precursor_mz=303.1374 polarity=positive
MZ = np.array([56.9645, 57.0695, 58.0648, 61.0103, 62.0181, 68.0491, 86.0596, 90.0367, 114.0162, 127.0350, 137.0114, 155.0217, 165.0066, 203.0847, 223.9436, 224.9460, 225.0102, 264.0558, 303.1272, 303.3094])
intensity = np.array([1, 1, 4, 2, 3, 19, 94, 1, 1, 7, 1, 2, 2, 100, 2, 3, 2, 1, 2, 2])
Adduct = [M+H]+
Neutral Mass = 302.1300
Formula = C13H22N2O4S
Precursor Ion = C13H23N2O4S+
Fragments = 203.0847 C8H15N2O2S+; 86.0596 C4H8NO+; 68.0491 C4H6N+; 62.0181 C2H6S+; 58.0648 C3H8N+
Groups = amide, alcohol, carbamate, thioether, pyrrolidine
Smiles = CC(C)(C)OC(=O)N1CC(O)CC1C(=O)N1CCSC1
Instrument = Orbitrap ID-X
Collision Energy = NCE 20/45/60 merged
